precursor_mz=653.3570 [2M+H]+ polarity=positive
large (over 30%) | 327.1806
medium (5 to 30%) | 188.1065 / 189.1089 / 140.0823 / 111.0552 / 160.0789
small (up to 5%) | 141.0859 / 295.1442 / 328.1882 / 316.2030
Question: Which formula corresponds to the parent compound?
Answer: C18H22N4O2
Question: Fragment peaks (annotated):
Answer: 327.1806 C18H23N4O2+; 188.1065 C12H14NO+; 140.0823 C6H10N3O+; 111.0552 C5H7N2O+
Question: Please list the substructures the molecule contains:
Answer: urea, benzene ring, pyrrolidine
Question: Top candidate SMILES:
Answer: Cc1cccc(C2CCCN2C(=O)NCc2nc(C3CC3)no2)c1
Question: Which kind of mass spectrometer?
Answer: Bruker timsTOF Pro 2
Question: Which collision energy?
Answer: 20/40/60 eV combined
Question: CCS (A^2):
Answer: 242.5
